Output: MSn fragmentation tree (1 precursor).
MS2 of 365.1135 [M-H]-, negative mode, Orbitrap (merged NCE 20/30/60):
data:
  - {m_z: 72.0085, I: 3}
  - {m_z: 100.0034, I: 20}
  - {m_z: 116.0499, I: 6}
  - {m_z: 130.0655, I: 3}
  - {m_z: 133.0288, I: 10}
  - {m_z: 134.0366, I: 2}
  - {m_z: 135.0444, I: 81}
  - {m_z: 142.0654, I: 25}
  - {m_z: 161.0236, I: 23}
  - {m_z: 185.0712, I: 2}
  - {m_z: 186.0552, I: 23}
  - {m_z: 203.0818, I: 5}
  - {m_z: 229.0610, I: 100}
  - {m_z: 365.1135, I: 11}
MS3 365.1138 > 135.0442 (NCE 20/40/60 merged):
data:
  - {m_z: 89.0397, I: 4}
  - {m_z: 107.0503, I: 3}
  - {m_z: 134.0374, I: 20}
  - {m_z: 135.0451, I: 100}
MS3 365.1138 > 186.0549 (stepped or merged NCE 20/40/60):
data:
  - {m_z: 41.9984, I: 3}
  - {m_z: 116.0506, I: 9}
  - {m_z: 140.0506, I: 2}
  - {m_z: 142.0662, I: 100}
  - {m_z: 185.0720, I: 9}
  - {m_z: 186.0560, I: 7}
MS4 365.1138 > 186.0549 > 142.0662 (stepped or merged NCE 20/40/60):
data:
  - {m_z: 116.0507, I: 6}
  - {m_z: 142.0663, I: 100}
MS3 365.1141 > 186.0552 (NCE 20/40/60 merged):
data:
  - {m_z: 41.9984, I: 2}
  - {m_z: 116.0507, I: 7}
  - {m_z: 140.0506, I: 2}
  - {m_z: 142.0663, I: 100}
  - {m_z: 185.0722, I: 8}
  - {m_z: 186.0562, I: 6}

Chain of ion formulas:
C20H17N2O5- -(C12H10N2O3)-> C8H7O2-
C20H17N2O5- -(C9H9NO3)-> C11H8NO2- -(CO2)-> C10H8N-
1. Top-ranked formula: C20H18N2O5
2. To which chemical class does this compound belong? Carboxylic acids and derivatives
3. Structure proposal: C(=O)(O)C(Cc1c[nH]c2ccccc12)NC(=O)C=Cc1ccc(O)c(O)c1
4. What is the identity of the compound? N-Caffeoyltryptophan
